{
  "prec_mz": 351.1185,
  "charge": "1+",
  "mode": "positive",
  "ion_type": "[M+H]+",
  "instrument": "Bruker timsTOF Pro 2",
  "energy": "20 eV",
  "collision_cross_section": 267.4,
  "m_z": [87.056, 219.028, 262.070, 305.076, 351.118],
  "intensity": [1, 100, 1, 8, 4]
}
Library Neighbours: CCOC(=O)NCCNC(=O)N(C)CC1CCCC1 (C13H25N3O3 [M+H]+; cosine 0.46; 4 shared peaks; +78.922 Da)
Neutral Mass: 350.1100
Candidate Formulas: C17H19FN2O3S (+3.4 ppm), C17H19F5S (-4.4 ppm), C10H19F4N4O3P (-5.3 ppm); 102 CHNOPSFCl formulas within 10 ppm
Formula: C17H19FN2O3S
Smiles: CCOC(=O)NCCNC(=O)c1cc(C)c(-c2ccc(F)cc2)s1
